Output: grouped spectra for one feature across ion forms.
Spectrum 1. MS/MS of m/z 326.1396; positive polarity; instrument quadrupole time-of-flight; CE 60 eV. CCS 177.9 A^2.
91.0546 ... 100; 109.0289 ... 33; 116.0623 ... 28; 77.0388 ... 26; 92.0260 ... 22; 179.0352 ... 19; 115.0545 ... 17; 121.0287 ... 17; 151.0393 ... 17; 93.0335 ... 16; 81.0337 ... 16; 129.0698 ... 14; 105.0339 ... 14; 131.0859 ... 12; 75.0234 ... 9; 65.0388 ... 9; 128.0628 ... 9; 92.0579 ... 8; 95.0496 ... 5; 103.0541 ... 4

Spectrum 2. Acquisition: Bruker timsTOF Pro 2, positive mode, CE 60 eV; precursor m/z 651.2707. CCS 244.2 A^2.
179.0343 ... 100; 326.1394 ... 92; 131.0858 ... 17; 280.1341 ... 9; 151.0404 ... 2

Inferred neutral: 325.1323 from 326.1396 as [M+H]+; 325.1317 from 651.2707 as [2M+H]+
FORMULA	C19H19NO4
FRAGMENTS	from the [M+H]+ precursor, 179.0352 C9H7O4+, 116.0623 C9H8+, 92.0260 C6H4O+, 91.0546 C7H7+, 77.0388 C6H5+
SMILES	CC1Cc2ccccc2CN1C(=O)c1cccc(OCC(=O)O)c1
NAME	2-[3-(3-methyl-1,2,3,4-tetrahydroisoquinoline-2-carbonyl)phenoxy]acetic acid
